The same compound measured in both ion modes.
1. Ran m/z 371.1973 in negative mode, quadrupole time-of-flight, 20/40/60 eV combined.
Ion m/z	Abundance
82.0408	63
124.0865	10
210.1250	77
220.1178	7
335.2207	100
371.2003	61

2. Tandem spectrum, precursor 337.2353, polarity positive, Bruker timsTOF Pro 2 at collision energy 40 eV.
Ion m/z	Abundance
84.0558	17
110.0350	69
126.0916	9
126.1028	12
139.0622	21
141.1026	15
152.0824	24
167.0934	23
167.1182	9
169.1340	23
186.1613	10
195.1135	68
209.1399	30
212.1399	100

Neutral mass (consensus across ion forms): 336.2279 from 371.1973 as [M+Cl]-, 336.2280 from 337.2353 as [M+H]+
Formula: C16H28N6O2
Fragments: from the [M+H]+ precursor, 212.1399 C10H18N3O2+; 209.1399 C10H17N4O+; 195.1135 C10H15N2O2+; 152.0824 C7H10N3O+; 110.0350 C4H4N3O+
Smiles: CC(C)n1nccc1NC(=O)NCCCN1CCC(C(N)=O)CC1
